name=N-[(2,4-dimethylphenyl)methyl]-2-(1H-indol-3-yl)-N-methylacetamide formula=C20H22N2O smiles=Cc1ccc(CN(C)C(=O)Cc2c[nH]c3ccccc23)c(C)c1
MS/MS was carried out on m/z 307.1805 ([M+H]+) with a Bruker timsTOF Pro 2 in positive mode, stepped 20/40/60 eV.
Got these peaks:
LARGE (> 30 %): 119.0860 | MEDIUM (5–30 %): 91.0546 / 130.0656 / 307.1809 | SMALL (≤ 5 %): 77.0390 / 103.0547 / 104.0624 / 117.0704 / 201.1025 / 248.1430
